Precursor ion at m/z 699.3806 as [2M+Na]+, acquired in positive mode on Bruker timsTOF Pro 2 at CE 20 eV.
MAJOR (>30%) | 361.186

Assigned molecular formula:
C16H26N4O4
Composition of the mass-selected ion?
C32H52N8NaO8+
